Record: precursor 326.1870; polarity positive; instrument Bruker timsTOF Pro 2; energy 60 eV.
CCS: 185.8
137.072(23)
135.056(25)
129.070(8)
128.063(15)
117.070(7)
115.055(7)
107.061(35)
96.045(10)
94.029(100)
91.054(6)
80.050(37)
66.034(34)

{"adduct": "[M+H]+", "candidate_formulas": "C13H29Cl2N5 (-0.9 ppm), C11H25ClFN7O (+1.3 ppm), C19H23N3O2 (+2.1 ppm), C12H28FN5S2 (+8.3 ppm), C13H28ClN3O4 (+8.9 ppm); 27 CHNOPSFCl formulas within 10 ppm", "formula": "C19H23N3O2", "groups": "amide, alcohol, benzene ring, piperidine, pyrimidine", "smiles": "Cc1ncc(C(=O)N2CCC(c3ccccc3CO)CC2)c(C)n1"}
